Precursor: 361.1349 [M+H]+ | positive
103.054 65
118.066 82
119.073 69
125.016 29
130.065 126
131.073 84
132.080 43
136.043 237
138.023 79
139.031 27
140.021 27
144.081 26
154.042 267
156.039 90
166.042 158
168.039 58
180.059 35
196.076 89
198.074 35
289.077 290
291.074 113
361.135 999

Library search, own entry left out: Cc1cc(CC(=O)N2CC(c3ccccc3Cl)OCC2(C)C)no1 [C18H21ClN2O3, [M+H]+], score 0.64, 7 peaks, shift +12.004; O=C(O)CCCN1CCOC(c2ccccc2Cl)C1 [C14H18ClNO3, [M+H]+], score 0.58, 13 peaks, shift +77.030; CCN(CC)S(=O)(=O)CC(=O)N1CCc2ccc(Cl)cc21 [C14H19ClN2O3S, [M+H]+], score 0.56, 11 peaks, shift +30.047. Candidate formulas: C16H25ClN2O3S (+0.5 ppm), C14H27ClFO5P (+2.1 ppm), C10H21FN4O9 (-4.5 ppm), C12H21ClN8OS (+8.0 ppm); 96 CHNOPSFCl formulas within 10 ppm. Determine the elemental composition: C16H25ClN2O3S. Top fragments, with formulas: 289.077 C12H18ClN2O2S+, 154.042 C8H9ClN+, 136.043 C4H10NO2S+. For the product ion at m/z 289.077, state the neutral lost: C4H8O. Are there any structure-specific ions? 125.016 = chlorobenzyl. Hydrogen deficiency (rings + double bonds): 5. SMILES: CCS(=O)(=O)NCCN1CC(c2ccccc2Cl)OCC1(C)C. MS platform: Bruker timsTOF Pro 2. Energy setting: 20/40/60 eV combined. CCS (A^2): 177.4.
